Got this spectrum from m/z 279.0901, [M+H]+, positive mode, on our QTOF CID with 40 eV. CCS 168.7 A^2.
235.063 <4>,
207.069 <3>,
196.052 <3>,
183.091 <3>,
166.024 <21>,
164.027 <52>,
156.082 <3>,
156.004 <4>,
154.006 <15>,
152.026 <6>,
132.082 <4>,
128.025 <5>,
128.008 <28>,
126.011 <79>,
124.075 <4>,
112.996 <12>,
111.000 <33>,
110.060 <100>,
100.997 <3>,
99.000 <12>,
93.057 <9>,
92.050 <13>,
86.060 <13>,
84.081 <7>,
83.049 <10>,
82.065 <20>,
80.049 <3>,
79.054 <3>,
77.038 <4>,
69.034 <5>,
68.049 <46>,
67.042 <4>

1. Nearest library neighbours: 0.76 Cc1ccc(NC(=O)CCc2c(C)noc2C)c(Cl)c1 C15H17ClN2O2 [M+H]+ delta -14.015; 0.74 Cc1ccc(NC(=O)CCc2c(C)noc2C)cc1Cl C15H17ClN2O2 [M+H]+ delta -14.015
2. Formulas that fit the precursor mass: C9H12F2N4O4 (+0.6 ppm), C7H14F4N4OS (+1.4 ppm), C14H15ClN2O2 (+2.2 ppm), C12H20ClO3P (-3.7 ppm); 39 CHNOPSFCl formulas within 10 ppm
3. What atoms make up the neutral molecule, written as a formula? C14H15ClN2O2
4. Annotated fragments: 164.027 C9H7ClN+, 126.011 C6H5ClN+, 110.060 C6H8NO+
5. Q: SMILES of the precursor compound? Cc1noc(C)c1CCC(=O)Nc1ccc(Cl)cc1
6. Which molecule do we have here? N-(4-chlorophenyl)-3-(3,5-dimethyl-1,2-oxazol-4-yl)propanamide
